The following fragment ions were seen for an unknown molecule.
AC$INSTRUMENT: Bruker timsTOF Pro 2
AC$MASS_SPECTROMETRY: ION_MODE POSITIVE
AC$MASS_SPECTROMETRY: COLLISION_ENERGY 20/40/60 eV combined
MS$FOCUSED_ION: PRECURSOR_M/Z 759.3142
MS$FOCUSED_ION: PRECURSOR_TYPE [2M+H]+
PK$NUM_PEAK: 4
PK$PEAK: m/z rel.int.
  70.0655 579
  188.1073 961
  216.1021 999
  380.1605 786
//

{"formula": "C21H21N3O4", "groups": "amide; benzene ring; pyrrolidine", "smiles": "Cn1c(=O)oc2cc(NC(=O)C3CCCN3C(=O)Cc3ccccc3)ccc21"}
